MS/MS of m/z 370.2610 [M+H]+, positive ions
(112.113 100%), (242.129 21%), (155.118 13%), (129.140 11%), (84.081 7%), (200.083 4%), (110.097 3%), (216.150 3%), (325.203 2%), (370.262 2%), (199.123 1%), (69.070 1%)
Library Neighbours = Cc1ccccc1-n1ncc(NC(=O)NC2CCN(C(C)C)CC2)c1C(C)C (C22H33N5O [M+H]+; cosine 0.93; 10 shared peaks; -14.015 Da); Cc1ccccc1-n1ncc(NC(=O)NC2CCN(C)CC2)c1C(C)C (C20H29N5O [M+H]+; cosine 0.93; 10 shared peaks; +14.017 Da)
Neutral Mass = 369.2529
Candidate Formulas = C21H31N5O (+2.3 ppm), C13H35N7O3S (+4.1 ppm), C18H35N5OS (-6.8 ppm); 19 CHNOPSFCl formulas within 10 ppm
Formula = C21H31N5O
Fragments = 242.129 C14H16N3O+, 200.083 C11H10N3O+, 155.118 C8H15N2O+, 129.140 C7H17N2+, 112.113 C7H14N+, 110.097 C7H12N+, 84.081 C5H10N+
Smiles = CCN1CCC(NC(=O)Nc2cnn(-c3ccccc3C)c2C(C)C)CC1
Name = 1-(1-ethylpiperidin-4-yl)-3-[1-(2-methylphenyl)-5-(propan-2-yl)-1H-pyrazol-4-yl]urea
Instrument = Bruker timsTOF Pro 2
Collision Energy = 40 eV
Ccs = 196.7
